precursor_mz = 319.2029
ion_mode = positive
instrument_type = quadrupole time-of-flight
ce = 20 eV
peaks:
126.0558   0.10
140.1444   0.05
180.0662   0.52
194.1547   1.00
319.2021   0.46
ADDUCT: [M+H]+
FORMULA: C18H26N2O3
FRAGMENTS: 194.1547 C12H20NO+; 180.0662 C9H10NO3+; 126.0558 C6H8NO2+
SMILES: Cc1cc(O)cc(=O)n1CCC(=O)N1CC(C)(C)C2CCCC21
